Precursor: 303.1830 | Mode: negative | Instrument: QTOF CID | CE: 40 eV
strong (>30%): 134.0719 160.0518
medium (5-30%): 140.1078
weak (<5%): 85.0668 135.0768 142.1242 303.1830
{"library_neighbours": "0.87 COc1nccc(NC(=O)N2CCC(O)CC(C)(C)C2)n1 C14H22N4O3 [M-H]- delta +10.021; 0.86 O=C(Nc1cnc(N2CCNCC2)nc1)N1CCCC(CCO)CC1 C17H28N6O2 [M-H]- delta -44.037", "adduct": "[M-H]-", "formula": "C16H24N4O2", "groups": "alcohol; urea; pyrrolidine", "smiles": "CCCC1(CO)CCN(C(=O)Nc2ccc(C3CC3)nn2)C1"}
